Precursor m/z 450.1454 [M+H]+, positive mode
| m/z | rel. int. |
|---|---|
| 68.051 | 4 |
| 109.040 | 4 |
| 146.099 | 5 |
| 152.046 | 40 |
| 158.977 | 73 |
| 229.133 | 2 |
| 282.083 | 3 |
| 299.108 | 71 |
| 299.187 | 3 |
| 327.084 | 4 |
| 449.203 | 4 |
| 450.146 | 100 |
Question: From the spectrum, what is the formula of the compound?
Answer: C21H25Cl2N5O2
Question: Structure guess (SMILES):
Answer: O=C(NCc1nccc(=O)[nH]1)N1CCCC2(CCN(Cc3ccc(Cl)c(Cl)c3)C2)C1
Question: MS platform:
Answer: Bruker timsTOF Pro 2
Question: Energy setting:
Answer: stepped 20/40/60 eV
Question: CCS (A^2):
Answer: 198.2
